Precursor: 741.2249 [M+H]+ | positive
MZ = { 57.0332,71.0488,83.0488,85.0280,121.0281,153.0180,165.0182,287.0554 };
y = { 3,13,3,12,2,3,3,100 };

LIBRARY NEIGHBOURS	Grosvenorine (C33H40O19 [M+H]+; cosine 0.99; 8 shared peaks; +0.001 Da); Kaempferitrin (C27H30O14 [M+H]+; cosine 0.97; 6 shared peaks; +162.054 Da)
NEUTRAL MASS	740.2164
FORMULA	C33H40O19
CLASS	Flavonoids / Flavonoid glycosides
NAME	Clitorin
SMILES	CC1OC(OCC2OC(Oc3c(-c4ccc(O)cc4)oc4cc(O)cc(O)c4c3=O)C(OC3OC(C)C(O)C(O)C3O)C(O)C2O)C(O)C(O)C1O
REPORTED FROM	Lysimachia nummularia, Lysimachia fortunei, Lysimachia christinae, Ginkgo biloba and others
INSTRUMENT	Orbitrap ID-X
COLLISION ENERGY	NCE 60
